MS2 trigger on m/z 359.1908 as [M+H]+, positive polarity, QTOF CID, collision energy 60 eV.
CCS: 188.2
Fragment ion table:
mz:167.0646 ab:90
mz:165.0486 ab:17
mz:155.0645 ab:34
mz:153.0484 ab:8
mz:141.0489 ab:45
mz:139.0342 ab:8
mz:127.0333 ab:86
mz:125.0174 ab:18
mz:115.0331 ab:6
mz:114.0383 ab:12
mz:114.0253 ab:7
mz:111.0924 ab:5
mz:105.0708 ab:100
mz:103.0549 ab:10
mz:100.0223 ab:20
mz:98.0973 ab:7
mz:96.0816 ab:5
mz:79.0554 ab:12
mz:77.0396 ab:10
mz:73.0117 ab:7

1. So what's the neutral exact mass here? 358.1827
2. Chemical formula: C19H26N4OS
3. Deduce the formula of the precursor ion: C19H27N4OS+
4. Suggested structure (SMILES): Cc1ccc(CNC(=O)CN2CCCN(c3nc(C)cs3)CC2)cc1
